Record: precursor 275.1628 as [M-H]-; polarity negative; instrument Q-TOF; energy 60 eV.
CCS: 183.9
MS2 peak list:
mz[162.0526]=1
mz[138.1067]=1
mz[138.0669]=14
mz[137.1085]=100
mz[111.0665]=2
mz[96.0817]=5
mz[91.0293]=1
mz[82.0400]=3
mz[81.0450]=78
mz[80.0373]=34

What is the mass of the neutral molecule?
276.1699
Ion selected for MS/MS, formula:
C13H19N6O-
Assign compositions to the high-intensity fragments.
138.0669 C6H8N3O-; 137.1085 C8H13N2-; 81.0450 C4H5N2-; 80.0373 C4H4N2-
What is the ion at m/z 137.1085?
C8H13N2-
The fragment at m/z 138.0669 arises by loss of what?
C7H11N3
Molecular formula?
C13H20N6O
Total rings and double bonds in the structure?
7
Please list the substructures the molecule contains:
amide; pyrazole
Structure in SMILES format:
Cc1nn(C(C)(C)C)cc1C(=O)N(C)Cc1nnc[nH]1
